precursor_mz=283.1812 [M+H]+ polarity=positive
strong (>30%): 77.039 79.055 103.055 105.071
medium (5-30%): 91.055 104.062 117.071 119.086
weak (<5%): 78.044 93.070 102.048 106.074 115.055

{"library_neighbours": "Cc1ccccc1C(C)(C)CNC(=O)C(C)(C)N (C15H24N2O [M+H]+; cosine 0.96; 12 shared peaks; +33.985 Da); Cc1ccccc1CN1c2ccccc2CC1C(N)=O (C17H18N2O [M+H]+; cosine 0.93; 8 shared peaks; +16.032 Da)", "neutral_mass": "282.1732", "candidate_formulas": "C18H22N2O (+2.5 ppm), C8H20F2N8O (+3.9 ppm), C17H27ClO (-4.0 ppm), C13H28FO3P (-7.4 ppm); 14 CHNOPSFCl formulas within 10 ppm", "formula": "C18H22N2O", "fragments": "119.086 C9H11+; 117.071 C9H9+; 115.055 C9H7+; 105.071 C8H9+; 103.055 C8H7+; 91.055 C7H7+; 79.055 C6H7+; 77.039 C6H5+", "smiles": "Cc1ccc(CNC(=O)NCCc2ccccc2C)cc1", "instrument": "Bruker timsTOF Pro 2", "collision_energy": "60 eV", "ccs": "164.6"}
